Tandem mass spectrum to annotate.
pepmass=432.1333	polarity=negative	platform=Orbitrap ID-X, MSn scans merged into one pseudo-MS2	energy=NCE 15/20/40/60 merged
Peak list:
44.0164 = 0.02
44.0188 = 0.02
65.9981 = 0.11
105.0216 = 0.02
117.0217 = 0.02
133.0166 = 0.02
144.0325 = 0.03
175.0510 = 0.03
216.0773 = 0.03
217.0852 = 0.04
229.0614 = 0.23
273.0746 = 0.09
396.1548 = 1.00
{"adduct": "[M+Cl]-", "neutral_losses": "ClH (hydrogen chloride) to 396.1548", "formula": "C21H23N3O5", "name": "Navarixin", "smiles": "CCC(Nc1c(Nc2cccc(C(=O)N(C)C)c2O)c(=O)c1=O)c1ccc(C)o1"}
